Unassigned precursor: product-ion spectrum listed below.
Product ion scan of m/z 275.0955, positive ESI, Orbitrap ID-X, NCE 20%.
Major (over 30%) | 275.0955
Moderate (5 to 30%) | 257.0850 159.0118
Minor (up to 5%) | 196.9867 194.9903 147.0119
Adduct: [M+H]+
Formula: C12H16ClFN2O2
Smiles: OC1(CCNc2c(F)cncc2Cl)CCOCC1
